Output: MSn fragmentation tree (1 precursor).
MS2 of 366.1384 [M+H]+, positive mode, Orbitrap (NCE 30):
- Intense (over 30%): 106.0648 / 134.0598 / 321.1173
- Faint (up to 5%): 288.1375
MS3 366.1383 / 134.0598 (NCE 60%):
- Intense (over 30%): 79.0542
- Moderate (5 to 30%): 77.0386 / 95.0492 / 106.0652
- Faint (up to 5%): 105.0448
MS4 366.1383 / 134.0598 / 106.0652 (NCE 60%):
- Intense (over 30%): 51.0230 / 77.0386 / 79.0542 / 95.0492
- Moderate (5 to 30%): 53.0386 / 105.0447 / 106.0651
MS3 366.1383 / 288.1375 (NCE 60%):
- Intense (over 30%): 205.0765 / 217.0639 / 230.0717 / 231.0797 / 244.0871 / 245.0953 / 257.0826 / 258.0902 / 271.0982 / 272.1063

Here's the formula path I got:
C19H20N5OS+, minus C11H12N4S gives C8H8NO+, minus CO gives C7H8N+
Formula: C19H19N5OS
Smiles: CCc1c(C#N)c(SC(C(N)=O)c2ccccc2)nc(N(C)C)c1C#N
